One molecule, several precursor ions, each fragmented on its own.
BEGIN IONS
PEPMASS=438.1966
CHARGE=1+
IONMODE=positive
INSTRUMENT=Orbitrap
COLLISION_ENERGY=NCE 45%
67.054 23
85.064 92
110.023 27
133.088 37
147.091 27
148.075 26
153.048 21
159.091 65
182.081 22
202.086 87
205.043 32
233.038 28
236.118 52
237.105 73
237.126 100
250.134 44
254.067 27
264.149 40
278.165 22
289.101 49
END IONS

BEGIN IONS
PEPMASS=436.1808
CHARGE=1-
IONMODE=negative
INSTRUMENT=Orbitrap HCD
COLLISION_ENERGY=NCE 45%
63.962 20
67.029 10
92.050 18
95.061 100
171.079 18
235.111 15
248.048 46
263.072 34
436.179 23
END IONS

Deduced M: 437.1893 from 438.1966 as [M+H]+, 437.1881 from 436.1808 as [M-H]-.
Which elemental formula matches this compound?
C23H27N5O2S
Annotate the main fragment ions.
from the [M-H]- precursor, 67.029 C3H3N2-
So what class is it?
Benzenoids > Benzene and substituted derivatives > Sulfanilides
Name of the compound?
1-ETHYL-N-{3-[2-(1-PROPYL-1H-1,3-BENZODIAZOL-2-YL)ETHYL]PHENYL}-1H-PYRAZOLE-4-SULFONAMIDE
Inferred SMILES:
CCCn1c(CCc2cccc(NS(=O)(=O)c3cnn(CC)c3)c2)nc2ccccc21
